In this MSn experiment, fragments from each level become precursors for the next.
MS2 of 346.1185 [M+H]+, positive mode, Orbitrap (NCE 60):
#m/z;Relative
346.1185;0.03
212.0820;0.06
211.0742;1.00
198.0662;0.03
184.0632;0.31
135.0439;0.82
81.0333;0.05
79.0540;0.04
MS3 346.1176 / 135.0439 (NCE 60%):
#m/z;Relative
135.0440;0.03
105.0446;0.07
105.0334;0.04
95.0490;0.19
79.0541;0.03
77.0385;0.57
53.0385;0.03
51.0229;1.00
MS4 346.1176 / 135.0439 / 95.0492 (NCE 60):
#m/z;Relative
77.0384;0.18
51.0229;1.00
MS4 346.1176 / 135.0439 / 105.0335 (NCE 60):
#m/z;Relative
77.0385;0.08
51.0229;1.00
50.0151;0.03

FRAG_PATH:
C20H16N3O3+, minus C12H9N3O gives C8H7O2+, minus C2O gives C6H7O+
C20H16N3O3+, minus C12H9N3O gives C8H7O2+, minus CH2O gives C7H5O+
1. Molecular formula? C20H15N3O3
2. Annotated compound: N-(1,3-benzodioxol-5-ylmethyl)-4-([1,3]oxazolo[4,5-b]pyridin-2-yl)aniline
3. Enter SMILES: c1cnc2nc(-c3ccc(NCc4ccc5c(c4)OCO5)cc3)oc2c1
